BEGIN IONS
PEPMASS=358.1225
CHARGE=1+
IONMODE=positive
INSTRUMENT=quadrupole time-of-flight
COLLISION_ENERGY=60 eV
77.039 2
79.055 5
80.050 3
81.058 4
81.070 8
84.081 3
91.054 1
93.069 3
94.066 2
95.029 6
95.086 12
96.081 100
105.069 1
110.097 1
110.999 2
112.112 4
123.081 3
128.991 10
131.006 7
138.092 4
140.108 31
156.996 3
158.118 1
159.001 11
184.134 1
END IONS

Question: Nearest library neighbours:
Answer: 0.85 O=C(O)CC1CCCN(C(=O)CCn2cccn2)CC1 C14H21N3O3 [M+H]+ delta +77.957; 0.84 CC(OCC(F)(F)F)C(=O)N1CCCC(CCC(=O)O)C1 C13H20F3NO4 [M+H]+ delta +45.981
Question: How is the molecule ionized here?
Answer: [M+H]+
Question: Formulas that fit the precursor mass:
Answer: C17H21ClFNO4 (+2.5 ppm), C19H12FN7 (+3.9 ppm), C14H20F4NO3P (+9.9 ppm); 86 CHNOPSFCl formulas within 10 ppm
Question: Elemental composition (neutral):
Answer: C17H21ClFNO4
Question: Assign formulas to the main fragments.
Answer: 159.001 C7H5ClFO+; 140.108 C8H14NO+; 131.006 C6H5ClF+; 128.991 C6H3ClF+; 96.081 C6H10N+; 95.086 C7H11+; 95.029 C6H4F+; 81.070 C6H9+
Question: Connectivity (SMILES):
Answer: O=C(O)CCC1CCCN(C(=O)CCOc2ccc(F)cc2Cl)C1
